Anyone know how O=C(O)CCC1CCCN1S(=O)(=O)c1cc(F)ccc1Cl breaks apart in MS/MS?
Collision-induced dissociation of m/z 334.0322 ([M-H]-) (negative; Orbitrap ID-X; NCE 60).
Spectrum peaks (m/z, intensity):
61.988|65
63.962|627 (O2S-)
64.970|1000 (HO2S-)
77.965|509 (NO2S-)
95.030|104 (C6H4F-)
108.025|253
109.046|42
128.991|212 (C6H3ClF-)
144.002|835
144.986|42
158.992|120 (C6H4FO2S-)
192.953|55 (C6H3ClFO2S-)
207.964|217 (C6H4ClFNO2S-)
